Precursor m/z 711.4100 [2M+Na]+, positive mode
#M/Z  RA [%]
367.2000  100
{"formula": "C20H28N2O3", "rdbe": "8", "instrument": "Bruker timsTOF Pro 2", "collision_energy": "60 eV", "ccs": "264.3"}
